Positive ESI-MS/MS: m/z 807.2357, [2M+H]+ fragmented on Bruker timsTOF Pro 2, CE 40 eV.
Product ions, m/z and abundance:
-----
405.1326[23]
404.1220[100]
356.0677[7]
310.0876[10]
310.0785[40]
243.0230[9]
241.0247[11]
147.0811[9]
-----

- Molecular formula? C20H16F3N3O3
- Compound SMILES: O=C(c1cccc(-c2noc(C(F)(F)F)n2)c1)N1CCCC1c1ccc(O)cc1
- Give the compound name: 4-(1-{3-[5-(trifluoromethyl)-1,2,4-oxadiazol-3-yl]benzoyl}pyrrolidin-2-yl)phenol
